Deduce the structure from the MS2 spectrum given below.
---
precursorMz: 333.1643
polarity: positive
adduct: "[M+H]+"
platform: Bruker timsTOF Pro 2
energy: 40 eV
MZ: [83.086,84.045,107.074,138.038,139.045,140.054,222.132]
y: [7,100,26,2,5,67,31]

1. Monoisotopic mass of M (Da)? 332.1558
2. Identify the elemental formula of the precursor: C18H25N2O2S+
3. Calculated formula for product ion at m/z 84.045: C4H6NO+
4. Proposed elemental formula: C18H24N2O2S
5. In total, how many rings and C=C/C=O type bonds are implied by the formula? 8
6. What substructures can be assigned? amide, lactam, thioether, benzene ring
7. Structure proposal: Cc1cc(SC2CCCCC2)ccc1NC(=O)C1CCC(=O)N1
8. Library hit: (2R)-N-[4-(cyclohexylsulfanyl)-2-methylphenyl]-5-oxopyrrolidine-2-carboxamide
